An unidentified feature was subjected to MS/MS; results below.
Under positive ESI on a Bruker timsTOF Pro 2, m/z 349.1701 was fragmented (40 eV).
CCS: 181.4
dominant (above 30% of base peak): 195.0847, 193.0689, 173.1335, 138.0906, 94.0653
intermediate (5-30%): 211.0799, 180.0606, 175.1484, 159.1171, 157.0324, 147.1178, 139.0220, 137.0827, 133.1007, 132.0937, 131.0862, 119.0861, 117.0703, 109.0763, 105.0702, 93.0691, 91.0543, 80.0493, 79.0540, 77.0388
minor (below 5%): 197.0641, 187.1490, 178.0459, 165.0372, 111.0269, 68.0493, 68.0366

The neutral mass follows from [M+H]+ as 349.1701 - 1.0073 = 348.1628 Da.
Within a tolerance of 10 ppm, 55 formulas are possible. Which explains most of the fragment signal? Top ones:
C14H25FN4O3S -0.9 ppm, 100%
C12H19F3N8O -1.6 ppm, 96%
C17H24N4O2S +2.4 ppm, 99%
Tied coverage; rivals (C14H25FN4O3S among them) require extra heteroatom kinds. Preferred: C17H24N4O2S, +2.4 ppm, RDBE 8.
Peak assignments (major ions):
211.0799 C11H15O2S+, loss of C6H10N4
195.0847 C11H15OS+, loss of C6H10N4O
193.0689 C11H13OS+, loss of C6H12N4O
147.1178 C11H15+, loss of C6H10N4O2S
139.0220 C7H7OS+, loss of C10H18N4O
137.0827 C6H9N4+, loss of C11H16O2S
133.1007 C10H13+, loss of C7H12N4O2S
132.0937 C10H12+, loss of C7H13N4O2S
91.0543 C7H7+, loss of C10H18N4O2S
Possible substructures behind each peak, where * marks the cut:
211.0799 *S(=O)(=O)c1cc(C(C)(C)C)ccc1C
147.1178 *c1cc(C(C)(C)C)ccc1C
137.0827 *C(C)c1nnnn1C1CC1
91.0543 *c1ccc(C)c(*)c1
Assigned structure Cc1ccc(C(C)(C)C)cc1S(=O)(=O)C(C)c1nnnn1C1CC1; molecular formula C17H24N4O2S.
